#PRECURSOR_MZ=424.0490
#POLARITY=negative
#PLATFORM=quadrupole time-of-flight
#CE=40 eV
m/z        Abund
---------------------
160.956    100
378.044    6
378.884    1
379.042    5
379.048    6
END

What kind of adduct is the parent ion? [M+HCOO]-
Candidate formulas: C11H13ClF2N7O2P (-4.5 ppm), C17H15Cl2N3O3 (+4.6 ppm), C10H8F3N7O6 (+5.2 ppm); 159 CHNOPSFCl formulas within 10 ppm
Deduce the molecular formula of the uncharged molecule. C17H15Cl2N3O3
Canonical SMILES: NC(=O)c1ccc(C(=O)N2CCC(Oc3ccc(Cl)c(Cl)c3)C2)nc1
